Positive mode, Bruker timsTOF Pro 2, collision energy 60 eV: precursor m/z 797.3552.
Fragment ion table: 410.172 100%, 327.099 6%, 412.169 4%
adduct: [2M+Na]+
neutral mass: 387.1826
formula: C20H26ClN5O
precursor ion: C40H52Cl2N10NaO2+
